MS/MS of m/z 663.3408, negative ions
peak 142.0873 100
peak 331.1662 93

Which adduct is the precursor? [2M-H]-. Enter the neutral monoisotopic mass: 332.1736. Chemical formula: C18H24N2O4. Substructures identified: carboxylic acid; urea; benzene ring; piperidine. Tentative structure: O=C(O)CC1CCCN(C(=O)NCc2cccc3c2CCOC3)C1. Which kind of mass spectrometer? Bruker timsTOF Pro 2. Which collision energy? 40 eV. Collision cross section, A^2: 247.4.
